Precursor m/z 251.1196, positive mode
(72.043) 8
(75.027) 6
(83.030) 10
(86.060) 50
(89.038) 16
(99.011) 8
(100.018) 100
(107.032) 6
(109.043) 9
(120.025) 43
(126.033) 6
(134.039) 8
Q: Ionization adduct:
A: [M+H]+
Q: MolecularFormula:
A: C13H15FN2O2
Q: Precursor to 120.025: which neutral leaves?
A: C6H13NO2
Q: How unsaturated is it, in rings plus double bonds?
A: 7
Q: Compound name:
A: 2-(4-cyano-3-fluorophenoxy)-N-propylpropanamide
Q: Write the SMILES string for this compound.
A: CCCNC(=O)C(C)Oc1ccc(C#N)c(F)c1
Q: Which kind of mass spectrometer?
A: Bruker timsTOF Pro 2
Q: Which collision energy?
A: 60 eV
Q: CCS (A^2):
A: 164.5
